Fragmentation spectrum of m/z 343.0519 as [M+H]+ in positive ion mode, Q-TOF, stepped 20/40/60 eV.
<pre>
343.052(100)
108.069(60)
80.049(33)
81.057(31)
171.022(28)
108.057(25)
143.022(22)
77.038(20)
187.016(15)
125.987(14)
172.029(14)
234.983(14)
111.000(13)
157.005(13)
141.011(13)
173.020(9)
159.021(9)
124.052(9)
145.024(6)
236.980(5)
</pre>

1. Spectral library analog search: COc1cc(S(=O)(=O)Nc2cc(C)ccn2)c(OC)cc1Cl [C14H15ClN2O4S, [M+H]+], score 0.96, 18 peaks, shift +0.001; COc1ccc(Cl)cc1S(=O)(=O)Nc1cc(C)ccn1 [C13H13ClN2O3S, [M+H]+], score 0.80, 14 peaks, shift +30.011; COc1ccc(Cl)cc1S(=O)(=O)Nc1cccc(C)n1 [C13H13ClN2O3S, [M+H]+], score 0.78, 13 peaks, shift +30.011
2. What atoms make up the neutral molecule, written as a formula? C14H15ClN2O4S
3. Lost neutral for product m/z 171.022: C8H9ClO2
4. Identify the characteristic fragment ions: 77.038 = phenyl
5. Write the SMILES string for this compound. O=S(=O)(Nc1cccc(C)n1)c1cc(OC)c(Cl)cc1OC
